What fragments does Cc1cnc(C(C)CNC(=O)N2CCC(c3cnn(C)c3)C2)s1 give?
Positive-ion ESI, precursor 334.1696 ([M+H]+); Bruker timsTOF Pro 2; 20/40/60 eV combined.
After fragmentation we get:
tall	183.0596 [C8H11N2OS+] 152.1188 [C8H14N3+] 140.0535 [C7H10NS+]
medium	135.0922 [C8H11N2+] 127.0455 [C6H9NS+] 126.0377 [C6H8NS+] 123.0923 [C7H11N2+] 112.0221 [C5H6NS+]
